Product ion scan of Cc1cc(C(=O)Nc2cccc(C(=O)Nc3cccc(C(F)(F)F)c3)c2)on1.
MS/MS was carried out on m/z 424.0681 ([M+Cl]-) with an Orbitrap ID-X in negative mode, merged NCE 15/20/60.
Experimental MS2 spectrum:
41.998 7
92.050 9
118.029 3
160.038 6
186.017 15
305.053 34
388.090 100
424.066 3
